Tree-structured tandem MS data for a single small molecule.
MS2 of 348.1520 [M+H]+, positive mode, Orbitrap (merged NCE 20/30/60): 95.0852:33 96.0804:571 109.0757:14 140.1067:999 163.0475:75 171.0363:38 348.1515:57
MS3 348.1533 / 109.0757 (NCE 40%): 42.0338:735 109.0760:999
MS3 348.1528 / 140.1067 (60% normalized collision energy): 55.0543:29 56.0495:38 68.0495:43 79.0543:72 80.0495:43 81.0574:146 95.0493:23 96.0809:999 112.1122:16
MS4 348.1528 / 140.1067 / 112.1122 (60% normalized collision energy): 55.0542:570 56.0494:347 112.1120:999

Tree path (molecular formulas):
C15H21F3N3O3+, minus C7H7F3N2O2 gives C8H14NO+, minus CO gives C7H14N+
- Which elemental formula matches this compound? C15H20F3N3O3
- Suggested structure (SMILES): Cn1nc(C(F)(F)F)cc1CC(=O)N1CCCC(CCC(=O)O)C1
